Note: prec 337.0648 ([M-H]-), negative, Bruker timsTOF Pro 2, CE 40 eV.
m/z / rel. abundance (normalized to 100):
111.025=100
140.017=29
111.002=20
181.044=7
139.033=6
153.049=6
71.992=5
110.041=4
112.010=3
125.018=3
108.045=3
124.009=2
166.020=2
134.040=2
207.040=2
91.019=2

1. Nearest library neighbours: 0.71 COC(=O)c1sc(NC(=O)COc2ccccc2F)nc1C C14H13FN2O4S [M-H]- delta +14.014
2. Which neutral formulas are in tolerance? C13H17F3N2OS2 (-4.0 ppm), C15H15FN2O4S (-4.7 ppm), C13H20FO5PS (-9.6 ppm); 111 CHNOPSFCl formulas within 10 ppm
3. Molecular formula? C15H15FN2O4S
4. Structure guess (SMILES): CC(C)(Oc1ccc(F)cc1)C(=O)NCc1nc(C(=O)O)cs1
